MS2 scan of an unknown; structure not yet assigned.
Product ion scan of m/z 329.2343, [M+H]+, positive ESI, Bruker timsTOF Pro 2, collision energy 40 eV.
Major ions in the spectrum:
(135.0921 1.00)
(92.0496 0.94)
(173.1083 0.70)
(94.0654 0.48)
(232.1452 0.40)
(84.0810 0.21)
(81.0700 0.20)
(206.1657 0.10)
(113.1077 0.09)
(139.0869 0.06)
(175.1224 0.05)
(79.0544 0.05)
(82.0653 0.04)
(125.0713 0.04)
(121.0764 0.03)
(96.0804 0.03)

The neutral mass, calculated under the [M+H]+ assumption, is 329.2343 - 1.0073 = 328.2270 Da.
Got 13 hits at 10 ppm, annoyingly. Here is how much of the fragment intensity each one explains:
C16H29FN4O2 -1.3 ppm, 73%
C19H28N4O +2.2 ppm, 98%
C12H25FN10 +6.9 ppm, 71%
C16H32N4OS -8.1 ppm, 73%
Top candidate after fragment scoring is C19H28N4O at +2.2 ppm with RDBE 8.
Proposed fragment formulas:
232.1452 C13H18N3O+, loss of C6H11N
173.1083 C11H13N2+, loss of C8H16N2O
135.0921 C8H11N2+, loss of C11H18N2O
94.0654 C6H8N+, loss of C13H21N3O
92.0496 C6H6N+, loss of C13H23N3O
84.0810 C5H10N+, loss of C14H19N3O
81.0700 C6H9+, loss of C13H20N4O
Candidate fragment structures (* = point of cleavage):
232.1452 *C(=O)N1CCC(CN(C)Cc2cccnc2)C1
135.0921 *CN(C)Cc1cccnc1
92.0496 *Cc1cccnc1
84.0810 *CC1CCN(*)C1
We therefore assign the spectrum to CN(Cc1cccnc1)CC1CCN(C(=O)NC2C=CCCC2)C1, a compound of formula C19H28N4O.
